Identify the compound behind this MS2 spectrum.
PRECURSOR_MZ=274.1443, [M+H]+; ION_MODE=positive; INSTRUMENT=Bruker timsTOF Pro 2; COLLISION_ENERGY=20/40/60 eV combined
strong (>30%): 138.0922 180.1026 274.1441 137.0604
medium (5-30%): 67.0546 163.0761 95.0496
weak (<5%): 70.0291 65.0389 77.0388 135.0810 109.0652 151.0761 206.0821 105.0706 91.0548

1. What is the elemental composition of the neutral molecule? C16H19NO3
2. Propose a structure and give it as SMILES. COc1ccc2c(c1)OCCN(C(=O)C1CC=CC1)C2
